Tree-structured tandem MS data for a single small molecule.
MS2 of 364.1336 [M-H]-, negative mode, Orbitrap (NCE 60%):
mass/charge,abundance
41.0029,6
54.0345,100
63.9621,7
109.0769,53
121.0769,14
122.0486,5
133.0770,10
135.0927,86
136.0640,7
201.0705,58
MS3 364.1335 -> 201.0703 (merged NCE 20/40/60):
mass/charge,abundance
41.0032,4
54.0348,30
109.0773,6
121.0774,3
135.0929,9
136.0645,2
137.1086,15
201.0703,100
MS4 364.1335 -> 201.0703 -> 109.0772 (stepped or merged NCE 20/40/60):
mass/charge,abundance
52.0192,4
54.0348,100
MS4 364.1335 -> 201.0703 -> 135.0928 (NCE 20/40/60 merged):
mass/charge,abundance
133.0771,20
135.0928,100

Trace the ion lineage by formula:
C17H22N3O4S- -(C9H9NO2)-> C8H13N2O2S- -(C2H4O2S)-> C6H9N2-
C17H22N3O4S- -(C9H9NO2)-> C8H13N2O2S- -(H2O2S)-> C8H11N2-
1. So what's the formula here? C17H23N3O4S
2. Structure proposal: CCc1nn(C)c(CC)c1S(=O)(=O)NC(C(=O)O)c1cccc(C)c1
